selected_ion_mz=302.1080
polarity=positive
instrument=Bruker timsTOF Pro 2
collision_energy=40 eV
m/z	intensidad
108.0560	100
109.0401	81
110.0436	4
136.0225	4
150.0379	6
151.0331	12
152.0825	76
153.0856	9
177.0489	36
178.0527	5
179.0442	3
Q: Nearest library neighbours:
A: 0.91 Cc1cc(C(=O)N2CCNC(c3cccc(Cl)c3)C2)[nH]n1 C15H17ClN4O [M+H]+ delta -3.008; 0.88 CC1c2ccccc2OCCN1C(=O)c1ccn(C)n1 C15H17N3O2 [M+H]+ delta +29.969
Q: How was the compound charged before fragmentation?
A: [M+H]+
Q: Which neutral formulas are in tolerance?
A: C14H21ClNO2P (+2.9 ppm), C14H15N5OS (+3.3 ppm), C12H25Cl2NOS (-8.9 ppm); 37 CHNOPSFCl formulas within 10 ppm
Q: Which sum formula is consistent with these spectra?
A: C14H15N5OS
Q: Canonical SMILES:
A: Cc1cc(C(=O)NCCNc2nc3ccccc3s2)[nH]n1
